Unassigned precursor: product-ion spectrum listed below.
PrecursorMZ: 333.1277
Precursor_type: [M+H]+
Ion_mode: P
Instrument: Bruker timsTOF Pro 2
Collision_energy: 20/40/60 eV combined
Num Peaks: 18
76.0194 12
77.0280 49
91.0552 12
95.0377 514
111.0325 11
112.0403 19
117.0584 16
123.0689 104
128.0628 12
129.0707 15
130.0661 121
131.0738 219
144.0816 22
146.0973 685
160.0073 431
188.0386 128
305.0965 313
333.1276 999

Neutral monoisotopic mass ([M+H]+): 333.1277 - 1.0073 = 332.1204 Da
Elemental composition C17H20N2O3S (+2.9 ppm, RDBE 9), picked from 72 formulas within 10 ppm.
Major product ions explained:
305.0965 C15H17N2O3S+, loss of ethylene (C2H4)
160.0073 C5H6NO3S+, loss of C12H15N
146.0973 C10H12N+, loss of C7H9NO3S
131.0738 C9H9N+, loss of C8H12NO3S
95.0377 C5H5NO+, loss of C12H16NO2S
Cleaved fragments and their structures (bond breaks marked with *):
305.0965 *Oc1ccc(S(=O)(=O)N2CCCc3ccc(C)cc32)cn1
160.0073 *Oc1ccc(S(*)(=O)=O)cn1
146.0973 *N1CCCc2ccc(C)cc21
131.0738 *c1ccc2c(c1)N(*)CCC2
Assigned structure c1(OCC)ccc(S(=O)(=O)N2CCCc3ccc(C)cc32)cn1; molecular formula C17H20N2O3S.
